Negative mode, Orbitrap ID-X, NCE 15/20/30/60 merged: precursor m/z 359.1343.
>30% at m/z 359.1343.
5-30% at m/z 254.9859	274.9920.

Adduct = [M+Cl]-
Formula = C17H22F2N2O2
Smiles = C1CC(NC(=O)NCC2CCOc3ccccc32)CCC1(F)F
